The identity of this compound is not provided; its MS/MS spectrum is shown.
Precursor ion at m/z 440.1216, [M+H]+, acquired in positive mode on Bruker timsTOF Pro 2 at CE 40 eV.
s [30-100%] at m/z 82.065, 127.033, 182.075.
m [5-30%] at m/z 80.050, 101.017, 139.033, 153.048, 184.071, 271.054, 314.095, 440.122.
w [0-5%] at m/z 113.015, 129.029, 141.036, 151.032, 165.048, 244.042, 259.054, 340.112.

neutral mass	439.1137
precursor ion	C21H22N5O2S2+
fragments	182.075 C8H12N3S+; 127.033 C5H7N2S+; 82.065 C5H8N+
formula	C21H21N5O2S2
rdbe	14
groups	methoxy; tertiary amine; aniline nitrogen; benzene ring; piperazine; thiophene; thiazole
smiles	c12cc(-c3ccc(OC)cc3)sc1c(=O)[nH]c(CN1CCN(c3nccs3)CC1)n2
name	6-(4-methoxyphenyl)-2-{[4-(1,3-thiazol-2-yl)piperazin-1-yl]methyl}-3H,4H-thieno[3,2-d]pyrimidin-4-one
